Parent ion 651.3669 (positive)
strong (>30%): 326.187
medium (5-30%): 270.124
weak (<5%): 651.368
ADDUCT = [2M+H]+
FORMULA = C19H23N3O2
GROUPS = lactam, benzene ring
SMILES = CC(C)(C)N1CC(c2nc(-c3ccc4c(c3)CCC4)no2)CC1=O
INSTRUMENT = Bruker timsTOF Pro 2
COLLISION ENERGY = 20 eV
CCS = 260.8
